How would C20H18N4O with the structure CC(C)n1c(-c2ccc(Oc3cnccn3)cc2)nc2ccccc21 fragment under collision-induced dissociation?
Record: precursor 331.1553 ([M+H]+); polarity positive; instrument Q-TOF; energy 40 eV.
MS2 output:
Peak      m/z       RA        assignment
=======================================
1         289.1089  31.4      C17H13N4O+
2         261.1142  100.0     C16H13N4+
3         234.1030  8.3
4         220.0875  2.4
5         194.0841  2.2       C13H10N2+
6         92.0495   3.3
CCS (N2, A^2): 184.4
